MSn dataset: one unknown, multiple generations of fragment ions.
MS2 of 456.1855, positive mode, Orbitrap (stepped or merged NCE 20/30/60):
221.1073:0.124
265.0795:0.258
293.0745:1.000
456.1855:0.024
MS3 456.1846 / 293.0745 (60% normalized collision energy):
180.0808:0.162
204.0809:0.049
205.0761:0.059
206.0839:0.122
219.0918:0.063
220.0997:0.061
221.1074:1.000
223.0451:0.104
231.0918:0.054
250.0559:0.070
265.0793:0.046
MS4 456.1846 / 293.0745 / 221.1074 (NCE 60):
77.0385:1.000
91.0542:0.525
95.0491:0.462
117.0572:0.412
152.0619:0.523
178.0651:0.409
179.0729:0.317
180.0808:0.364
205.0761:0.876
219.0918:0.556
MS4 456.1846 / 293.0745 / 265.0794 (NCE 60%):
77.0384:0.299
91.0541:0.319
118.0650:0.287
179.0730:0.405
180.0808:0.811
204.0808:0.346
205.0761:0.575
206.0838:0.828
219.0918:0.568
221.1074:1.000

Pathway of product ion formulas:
C26H26N5OS+, minus C9H13N3 gives C17H13N2OS+, minus CO gives C16H13N2S+
Q: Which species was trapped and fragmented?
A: [M+H]+
Q: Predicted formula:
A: C26H25N5OS
Q: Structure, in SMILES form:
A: Cc1nn(-c2ccccc2)c2c1-c1sc(C(=O)N3CCN(c4ccccn4)CC3)cc1CC2
Q: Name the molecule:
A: 1-{8-METHYL-6-PHENYL-4H,5H,6H-THIENO[2,3-E]INDAZOLE-2-CARBONYL}-4-(PYRIDIN-2-YL)PIPERAZINE
